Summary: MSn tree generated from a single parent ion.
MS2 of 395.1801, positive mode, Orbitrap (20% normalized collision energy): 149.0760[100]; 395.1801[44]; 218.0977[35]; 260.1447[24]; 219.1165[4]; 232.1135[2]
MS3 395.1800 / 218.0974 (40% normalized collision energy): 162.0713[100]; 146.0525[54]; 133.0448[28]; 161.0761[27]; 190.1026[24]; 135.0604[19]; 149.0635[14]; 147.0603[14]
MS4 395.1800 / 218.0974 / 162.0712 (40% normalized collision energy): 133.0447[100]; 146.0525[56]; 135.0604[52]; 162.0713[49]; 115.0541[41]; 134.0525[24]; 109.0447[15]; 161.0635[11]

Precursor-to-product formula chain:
C20H28FN2O3S+, minus C7H15NO2S gives C13H13FNO+, minus C3H4O gives C10H9FN+
What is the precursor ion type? [M+H]+. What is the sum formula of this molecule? C20H27FN2O3S. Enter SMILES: O=C(N1CCC(N2CCS(=O)(=O)CC2)CC1)C1(c2cccc(F)c2)CCC1.
